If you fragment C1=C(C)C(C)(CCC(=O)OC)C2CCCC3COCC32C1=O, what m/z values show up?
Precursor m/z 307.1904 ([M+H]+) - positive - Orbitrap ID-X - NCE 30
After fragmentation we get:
High [>30%] at m/z 185.1323 [C14H17+] 215.1428 [C15H19O+] 227.1427 [C16H19O+].
Mid [5-30%] at m/z 183.1163 [C14H15+] 187.1474 [C14H19+] 197.1322 [C15H17+] 209.1323 [C16H17+] 277.1792 [C17H25O3+].
